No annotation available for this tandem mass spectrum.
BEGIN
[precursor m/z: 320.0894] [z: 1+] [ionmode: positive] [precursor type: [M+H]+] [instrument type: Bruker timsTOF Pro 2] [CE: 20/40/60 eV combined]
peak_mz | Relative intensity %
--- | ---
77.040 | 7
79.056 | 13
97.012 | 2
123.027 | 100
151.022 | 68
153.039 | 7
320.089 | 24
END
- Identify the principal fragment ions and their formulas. 153.039 C8H9OS+; 151.022 C8H7OS+; 123.027 C7H7S+
- State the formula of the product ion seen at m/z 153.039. C8H9OS+
- The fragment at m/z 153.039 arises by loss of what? C7H9N3S
- Elemental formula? C15H17N3OS2
- DBE: 9
- Structure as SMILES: O=C(c1sccc1C1CC1)N1CCN(c2nccs2)CC1
- Annotated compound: 1-(3-cyclopropylthiophene-2-carbonyl)-4-(1,3-thiazol-2-yl)piperazine
